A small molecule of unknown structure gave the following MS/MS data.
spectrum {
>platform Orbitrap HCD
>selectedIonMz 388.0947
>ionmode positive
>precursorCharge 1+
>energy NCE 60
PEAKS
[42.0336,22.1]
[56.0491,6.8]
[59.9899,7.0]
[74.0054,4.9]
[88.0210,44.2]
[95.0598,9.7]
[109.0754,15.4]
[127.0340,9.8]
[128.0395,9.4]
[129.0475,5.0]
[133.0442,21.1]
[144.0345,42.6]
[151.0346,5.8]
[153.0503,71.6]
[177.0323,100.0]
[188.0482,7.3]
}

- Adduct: [M+H]+
- Anyone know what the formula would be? C16H19F2N3O2S2
- Annotated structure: Cc1nc(S(=O)(=O)N2CCSC(c3cc(F)ccc3F)CC2)cn1C
